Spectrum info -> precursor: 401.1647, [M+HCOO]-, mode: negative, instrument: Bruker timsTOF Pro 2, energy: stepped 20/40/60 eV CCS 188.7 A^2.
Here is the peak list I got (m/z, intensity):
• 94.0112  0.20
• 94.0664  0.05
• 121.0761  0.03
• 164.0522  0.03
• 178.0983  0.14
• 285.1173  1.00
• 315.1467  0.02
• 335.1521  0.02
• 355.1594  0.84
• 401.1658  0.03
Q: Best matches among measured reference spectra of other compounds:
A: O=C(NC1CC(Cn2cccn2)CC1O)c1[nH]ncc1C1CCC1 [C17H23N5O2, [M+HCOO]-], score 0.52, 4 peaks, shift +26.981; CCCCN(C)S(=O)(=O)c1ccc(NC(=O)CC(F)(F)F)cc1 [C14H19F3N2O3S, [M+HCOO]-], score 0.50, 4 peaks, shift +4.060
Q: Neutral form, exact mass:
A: 356.1660
Q: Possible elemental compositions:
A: C15H29FO6S (-1.1 ppm), C16H22F2N4O3 (+1.4 ppm), C12H29N4O4PS (+5.0 ppm), C15H32O5S2 (-7.4 ppm); 61 CHNOPSFCl formulas within 10 ppm
Q: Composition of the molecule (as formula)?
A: C16H22F2N4O3
Q: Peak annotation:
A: 355.1594 C16H21F2N4O3-, 285.1173 C12H15F2N4O2-, 178.0983 C9H12N3O-, 94.0664 C6H8N-, 94.0112 C2H2F2NO-
Q: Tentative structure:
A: CNC(=O)C1CN(C(=O)C(F)(F)C2(O)CCC2)CC1c1cnn(C)c1
